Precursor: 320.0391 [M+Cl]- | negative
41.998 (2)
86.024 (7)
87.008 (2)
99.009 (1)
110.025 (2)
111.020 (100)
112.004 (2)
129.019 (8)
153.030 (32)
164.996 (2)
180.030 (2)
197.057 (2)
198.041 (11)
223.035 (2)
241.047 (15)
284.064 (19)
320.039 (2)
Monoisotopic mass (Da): 285.0709. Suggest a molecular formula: C9H11N5O6. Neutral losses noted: ClH (hydrogen chloride) to 284.064. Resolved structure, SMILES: [N-]=[N+]=NC1(CO)OC(n2ccc(=O)[nH]c2=O)C(O)C1O. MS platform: Orbitrap ID-X. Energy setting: 20% (normalized).
